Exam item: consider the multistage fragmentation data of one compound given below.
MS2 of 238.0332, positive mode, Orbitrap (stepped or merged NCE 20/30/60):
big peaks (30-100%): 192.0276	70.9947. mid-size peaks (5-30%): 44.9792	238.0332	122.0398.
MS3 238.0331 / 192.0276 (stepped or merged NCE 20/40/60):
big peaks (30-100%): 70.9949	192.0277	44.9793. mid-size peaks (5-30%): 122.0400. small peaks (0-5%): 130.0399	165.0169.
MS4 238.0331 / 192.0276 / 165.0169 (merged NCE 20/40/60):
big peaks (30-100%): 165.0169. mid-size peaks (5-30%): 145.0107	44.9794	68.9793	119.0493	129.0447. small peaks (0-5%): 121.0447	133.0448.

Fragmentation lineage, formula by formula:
C11H9FNO2S+, minus CH2O2 gives C10H7FNS+, minus CHN gives C9H6FS+
Q: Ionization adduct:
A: [M+H]+
Q: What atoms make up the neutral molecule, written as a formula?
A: C11H8FNO2S
Q: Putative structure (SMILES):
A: O=C(O)Cc1csc(-c2ccccc2F)n1
